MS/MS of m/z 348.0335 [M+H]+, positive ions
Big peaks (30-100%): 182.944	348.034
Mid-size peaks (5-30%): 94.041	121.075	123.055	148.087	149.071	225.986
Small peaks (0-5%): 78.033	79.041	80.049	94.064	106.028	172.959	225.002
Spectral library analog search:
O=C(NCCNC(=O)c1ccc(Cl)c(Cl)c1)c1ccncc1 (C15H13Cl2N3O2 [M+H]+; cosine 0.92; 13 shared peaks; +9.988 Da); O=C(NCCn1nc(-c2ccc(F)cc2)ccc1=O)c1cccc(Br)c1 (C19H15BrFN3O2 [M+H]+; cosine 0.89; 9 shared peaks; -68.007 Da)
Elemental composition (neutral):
C15H14BrN3O2
Major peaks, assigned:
182.944 C7H4BrO+, 149.071 C8H9N2O+, 148.087 C8H10N3+, 123.055 C6H7N2O+, 121.075 C7H9N2+
Report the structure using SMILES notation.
O=C(NCCNC(=O)c1ccccc1Br)c1ccncc1
What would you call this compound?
N-{2-[(2-bromobenzoyl)amino]ethyl}isonicotinamide
Instrument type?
Orbitrap ID-X
Which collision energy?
stepped or merged NCE 20/30/60
